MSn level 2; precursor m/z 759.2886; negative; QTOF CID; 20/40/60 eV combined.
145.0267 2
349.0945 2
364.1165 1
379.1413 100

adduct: [2M-H]-
formula: C20H20N4O4
smiles: COc1ccc(OC)c(C2CCCN2C(=O)c2cc3c(=O)[nH]cnc3cn2)c1
name: 6-[2-(2,5-dimethoxyphenyl)pyrrolidine-1-carbonyl]-3H,4H-pyrido[3,4-d]pyrimidin-4-one
